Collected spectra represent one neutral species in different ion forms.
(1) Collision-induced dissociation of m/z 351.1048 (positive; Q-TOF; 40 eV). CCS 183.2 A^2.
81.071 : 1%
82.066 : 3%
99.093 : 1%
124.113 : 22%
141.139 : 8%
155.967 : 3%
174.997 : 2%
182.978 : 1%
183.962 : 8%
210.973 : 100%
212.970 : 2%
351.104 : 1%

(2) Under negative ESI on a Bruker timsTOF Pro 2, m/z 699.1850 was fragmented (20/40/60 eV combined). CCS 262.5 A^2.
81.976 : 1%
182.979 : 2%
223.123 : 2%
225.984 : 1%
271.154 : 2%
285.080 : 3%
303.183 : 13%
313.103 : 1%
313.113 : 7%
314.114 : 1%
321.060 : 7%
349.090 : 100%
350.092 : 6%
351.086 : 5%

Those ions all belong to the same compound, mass 350.0975 from 351.1048 as [M+H]+, 350.0961 from 699.1850 as [2M-H]-.
{"formula": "C16H19ClN4OS", "fragments": "from the [M+H]+ precursor, 210.973 C8H4ClN2OS+; 141.139 C8H17N2+; 124.113 C8H14N+; 82.066 C5H8N+", "smiles": "CC1CC(NC(=O)c2c[nH]nc2-c2ccc(Cl)s2)CN1C1CC1"}
